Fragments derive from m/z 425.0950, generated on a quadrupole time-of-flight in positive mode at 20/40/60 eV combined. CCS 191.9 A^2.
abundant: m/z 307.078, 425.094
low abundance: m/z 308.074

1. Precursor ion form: [M+Na]+
2. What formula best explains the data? C18H13F3N6O2
3. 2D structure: C1(c2nc(-c3ccccn3)no2)(C(F)(F)F)CCN(C(=O)c2ccc(C#N)[nH]2)C1
